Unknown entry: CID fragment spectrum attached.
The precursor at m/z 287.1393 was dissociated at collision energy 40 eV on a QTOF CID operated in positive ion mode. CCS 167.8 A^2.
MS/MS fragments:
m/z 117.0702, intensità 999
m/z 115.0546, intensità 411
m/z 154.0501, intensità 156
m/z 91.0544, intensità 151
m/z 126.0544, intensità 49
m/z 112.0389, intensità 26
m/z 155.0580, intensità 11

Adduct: [M+H]+
Neutral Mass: 286.1317
Diagnostic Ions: 91.0544 = benzyl/tropylium
Formula: C16H18N2O3
Groups: amide, imide, benzene ring
Smiles: O=C(CCN1C(=O)CCC1=O)NCC=Cc1ccccc1
